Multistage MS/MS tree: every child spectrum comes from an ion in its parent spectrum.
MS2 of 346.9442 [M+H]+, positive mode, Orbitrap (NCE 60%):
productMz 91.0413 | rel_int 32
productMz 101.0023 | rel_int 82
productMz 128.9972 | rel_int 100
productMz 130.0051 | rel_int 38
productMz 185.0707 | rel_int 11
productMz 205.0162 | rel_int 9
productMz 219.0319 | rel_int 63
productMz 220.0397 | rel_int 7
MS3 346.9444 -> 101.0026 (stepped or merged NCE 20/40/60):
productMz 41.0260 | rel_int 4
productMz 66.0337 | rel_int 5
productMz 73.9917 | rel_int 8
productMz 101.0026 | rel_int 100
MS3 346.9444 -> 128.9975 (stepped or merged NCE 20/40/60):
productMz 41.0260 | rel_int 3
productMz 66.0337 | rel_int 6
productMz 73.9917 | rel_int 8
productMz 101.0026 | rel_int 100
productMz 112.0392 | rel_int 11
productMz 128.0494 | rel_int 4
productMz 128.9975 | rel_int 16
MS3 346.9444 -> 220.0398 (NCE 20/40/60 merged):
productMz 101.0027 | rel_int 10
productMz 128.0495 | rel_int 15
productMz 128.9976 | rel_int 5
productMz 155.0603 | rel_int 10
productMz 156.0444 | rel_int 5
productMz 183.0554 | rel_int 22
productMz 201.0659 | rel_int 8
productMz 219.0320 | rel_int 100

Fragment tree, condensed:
C11H9ClIN2O+ -(C6H5IN)-> C5H4ClNO+
C11H9ClIN2O+ -(I)-> C11H9ClN2O+
Q: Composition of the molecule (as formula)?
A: C11H8ClIN2O
Q: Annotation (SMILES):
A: Cc1nc(I)ccc1Oc1ccnc(Cl)c1
